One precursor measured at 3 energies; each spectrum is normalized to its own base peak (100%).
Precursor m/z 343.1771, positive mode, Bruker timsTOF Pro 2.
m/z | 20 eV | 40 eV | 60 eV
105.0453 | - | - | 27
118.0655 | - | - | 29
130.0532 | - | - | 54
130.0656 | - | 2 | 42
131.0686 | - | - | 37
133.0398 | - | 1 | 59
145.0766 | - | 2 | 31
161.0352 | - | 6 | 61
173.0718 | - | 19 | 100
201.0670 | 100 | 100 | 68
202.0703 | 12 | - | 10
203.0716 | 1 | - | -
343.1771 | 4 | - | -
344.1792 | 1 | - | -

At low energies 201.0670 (C11H9N2O2+) dominates the spectrum; 173.0718 (C10H9N2O+) does so at high energies.
Ion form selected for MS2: [M+H]+. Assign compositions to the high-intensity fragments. 201.0670 C11H9N2O2+, 173.0718 C10H9N2O+, 161.0352 C8H5N2O2+, 145.0766 C9H9N2+, 133.0398 C7H5N2O+, 130.0532 C8H6N2+, 105.0453 C6H5N2+. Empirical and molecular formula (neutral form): C18H22N4O3. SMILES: CCN1CCCN(C(=O)c2ccc3c(c2)[nH]c(=O)n3C2CC2)CC1=O.
